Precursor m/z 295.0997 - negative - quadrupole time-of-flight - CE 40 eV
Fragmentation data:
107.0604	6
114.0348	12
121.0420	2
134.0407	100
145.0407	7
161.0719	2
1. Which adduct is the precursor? [M-H]-
2. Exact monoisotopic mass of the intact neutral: 296.1073
3. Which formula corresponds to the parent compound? C16H13FN4O
4. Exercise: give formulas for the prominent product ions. 107.0604 C6H7N2-
5. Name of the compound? 5-fluoro-N-(2-methylpyridin-3-yl)-2-(1H-pyrazol-1-yl)benzamide
6. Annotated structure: Cc1ncccc1NC(=O)c1cc(F)ccc1-n1cccn1
